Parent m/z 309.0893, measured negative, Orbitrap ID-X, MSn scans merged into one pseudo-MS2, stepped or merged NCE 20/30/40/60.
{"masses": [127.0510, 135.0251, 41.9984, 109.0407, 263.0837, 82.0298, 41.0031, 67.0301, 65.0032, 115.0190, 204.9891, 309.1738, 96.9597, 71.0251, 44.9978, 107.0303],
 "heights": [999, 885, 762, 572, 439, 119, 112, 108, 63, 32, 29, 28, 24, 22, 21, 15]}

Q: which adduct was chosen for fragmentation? [M+HCOO]-. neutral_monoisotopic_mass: 264.0910. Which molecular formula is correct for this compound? C13H13FN2O3. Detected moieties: amide; imide; benzene ring; aryl fluoride. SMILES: O=C1CCC(NC(=O)Cc2ccc(F)cc2)C(=O)N1.
